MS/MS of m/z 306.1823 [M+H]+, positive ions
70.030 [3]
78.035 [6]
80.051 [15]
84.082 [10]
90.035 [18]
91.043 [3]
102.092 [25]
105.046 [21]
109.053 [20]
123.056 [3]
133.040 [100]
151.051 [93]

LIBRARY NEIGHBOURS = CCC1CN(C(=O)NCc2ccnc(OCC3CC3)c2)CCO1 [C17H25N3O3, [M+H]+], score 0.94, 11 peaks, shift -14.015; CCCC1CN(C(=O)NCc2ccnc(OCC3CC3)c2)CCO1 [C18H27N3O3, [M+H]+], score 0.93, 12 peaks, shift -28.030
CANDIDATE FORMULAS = C15H28ClNO3 (-2.5 ppm), C16H23N3O3 (+3.5 ppm), C11H23F4N3O2 (+7.8 ppm), C13H24F5NO (-9.1 ppm); 17 CHNOPSFCl formulas within 10 ppm
FORMULA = C16H23N3O3
FRAGMENTS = 151.051 C7H7N2O2+; 133.040 C7H5N2O+; 102.092 C5H12NO+
SMILES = CC1CN(C(=O)NCc2ccnc(OCC3CC3)c2)CCO1
INSTRUMENT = Bruker timsTOF Pro 2
COLLISION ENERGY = 60 eV
